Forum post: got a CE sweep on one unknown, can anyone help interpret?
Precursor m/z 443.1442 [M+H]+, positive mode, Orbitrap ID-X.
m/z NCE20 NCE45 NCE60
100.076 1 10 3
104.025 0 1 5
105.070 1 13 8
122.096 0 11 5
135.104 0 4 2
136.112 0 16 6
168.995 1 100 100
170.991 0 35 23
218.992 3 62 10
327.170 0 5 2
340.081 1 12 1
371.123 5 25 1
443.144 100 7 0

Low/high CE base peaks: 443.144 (C20H25F2N2O5S+) / 168.995 (C7H5O3S+).
Q: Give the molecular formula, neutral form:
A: C20H24F2N2O5S
Q: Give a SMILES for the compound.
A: CC1OC2(CC3CCC(C2)N3C(=O)c2ccccc2S(=O)(=O)C(F)F)CN(C)C1=O
